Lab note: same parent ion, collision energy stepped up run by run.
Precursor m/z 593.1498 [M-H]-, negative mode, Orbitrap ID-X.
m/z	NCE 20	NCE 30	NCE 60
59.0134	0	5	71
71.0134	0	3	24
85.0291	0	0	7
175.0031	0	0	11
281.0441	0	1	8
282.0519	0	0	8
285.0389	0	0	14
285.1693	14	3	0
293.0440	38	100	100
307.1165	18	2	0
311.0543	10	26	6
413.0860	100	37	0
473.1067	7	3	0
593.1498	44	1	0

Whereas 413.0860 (C21H17O9-) is the most intense fragment under gentle conditions, 293.0440 (C17H9O5-) prevails under harsh ones.
fragments	413.0860 C21H17O9-, 311.0543 C17H11O6-, 293.0440 C17H9O5-, 285.0389 C15H9O6-, 175.0031 C9H3O4-, 71.0134 C3H3O2-, 59.0134 C2H3O2-
formula	C27H30O15
smiles	O=c1cc(-c2ccc(O)cc2)oc2c(C3OC(CO)C(O)C(O)C3OC3OC(CO)C(O)C(O)C3O)c(O)cc(O)c12
